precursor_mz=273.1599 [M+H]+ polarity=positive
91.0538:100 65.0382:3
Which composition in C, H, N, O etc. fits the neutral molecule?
C16H20N2O2
Precursor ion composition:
C16H21N2O2+
Annotated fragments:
91.0538 C7H7+
Can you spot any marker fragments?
91.0538 = benzyl/tropylium
Please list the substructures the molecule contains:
imide, tertiary amine, benzene ring, piperidine
Canonical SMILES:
O=C1CC2(CCN(Cc3ccccc3)CC2)CC(=O)N1
Which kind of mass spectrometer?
Orbitrap ID-X
Energy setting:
NCE 60%
